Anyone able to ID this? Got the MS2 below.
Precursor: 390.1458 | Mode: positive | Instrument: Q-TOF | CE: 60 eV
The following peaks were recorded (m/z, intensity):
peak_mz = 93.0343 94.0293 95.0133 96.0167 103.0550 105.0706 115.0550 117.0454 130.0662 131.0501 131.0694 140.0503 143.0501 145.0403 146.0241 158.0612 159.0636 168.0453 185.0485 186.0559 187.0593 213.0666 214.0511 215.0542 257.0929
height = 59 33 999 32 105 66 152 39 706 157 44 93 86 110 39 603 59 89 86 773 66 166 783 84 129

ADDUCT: [M+H]+
FORMULA: C22H19N3O4
GROUPS: amide, lactam, benzene ring, piperazine, furan
NAME: N-[3-(3-oxo-2-phenylpiperazine-1-carbonyl)phenyl]furan-2-carboxamide
SMILES: O=C(Nc1cccc(C(=O)N2CCNC(=O)C2c2ccccc2)c1)c1ccco1
